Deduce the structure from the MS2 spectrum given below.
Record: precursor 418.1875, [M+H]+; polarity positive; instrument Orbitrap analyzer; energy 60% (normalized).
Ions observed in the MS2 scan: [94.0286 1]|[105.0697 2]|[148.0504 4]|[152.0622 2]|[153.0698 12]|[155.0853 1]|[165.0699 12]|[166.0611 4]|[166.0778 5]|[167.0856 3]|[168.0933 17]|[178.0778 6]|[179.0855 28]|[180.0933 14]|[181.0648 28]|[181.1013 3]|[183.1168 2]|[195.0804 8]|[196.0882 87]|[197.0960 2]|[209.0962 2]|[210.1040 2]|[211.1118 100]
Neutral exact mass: 417.1801. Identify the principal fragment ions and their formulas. 211.1118 C15H15O+, 196.0882 C14H12O+, 180.0933 C14H12+, 179.0855 C14H11+, 168.0933 C13H12+. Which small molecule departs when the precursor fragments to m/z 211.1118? C8H9N5O2. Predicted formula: C23H23N5O3. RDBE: 15. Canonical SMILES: COc1ccc(C(NC(=O)NCc2nc(-c3ccco3)n[nH]2)c2ccc(C)cc2)cc1.
